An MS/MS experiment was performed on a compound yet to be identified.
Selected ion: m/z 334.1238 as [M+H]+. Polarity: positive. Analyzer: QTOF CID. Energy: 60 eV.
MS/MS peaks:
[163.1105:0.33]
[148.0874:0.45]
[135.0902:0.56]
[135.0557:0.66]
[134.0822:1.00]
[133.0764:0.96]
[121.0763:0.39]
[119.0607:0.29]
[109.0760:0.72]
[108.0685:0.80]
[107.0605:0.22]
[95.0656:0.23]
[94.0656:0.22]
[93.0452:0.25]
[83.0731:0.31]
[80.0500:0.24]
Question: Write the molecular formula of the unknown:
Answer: C13H20FN3O4S
Question: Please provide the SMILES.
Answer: Cc1nc(C2CCCN(S(=O)(=O)CCCF)C2)[nH]c1C(=O)O
